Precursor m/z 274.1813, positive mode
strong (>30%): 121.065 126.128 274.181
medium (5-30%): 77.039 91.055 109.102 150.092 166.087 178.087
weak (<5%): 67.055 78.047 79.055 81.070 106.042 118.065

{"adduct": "[M+H-H2O]+", "formula": "C17H25NO3", "diagnostic_ions": "121.065 = methoxybenzyl, 91.055 = benzyl/tropylium, 77.039 = phenyl", "name": "N-[(1-hydroxycycloheptyl)methyl]-2-(4-methoxyphenyl)acetamide", "smiles": "COc1ccc(CC(=O)NCC2(O)CCCCCC2)cc1", "instrument": "Bruker timsTOF Pro 2", "collision_energy": "20/40/60 eV combined"}
